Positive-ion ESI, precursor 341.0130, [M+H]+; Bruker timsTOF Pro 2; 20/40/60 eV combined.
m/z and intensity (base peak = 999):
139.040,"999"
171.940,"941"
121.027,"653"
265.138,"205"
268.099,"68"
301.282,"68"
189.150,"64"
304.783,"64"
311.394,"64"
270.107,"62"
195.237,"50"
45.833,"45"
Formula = C13H13BrN2O4
Groups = carboxylic acid, amide, furan, aryl bromide
Smiles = Cc1oc(CN(C)C(=O)c2cc(Br)c[nH]2)cc1C(=O)O
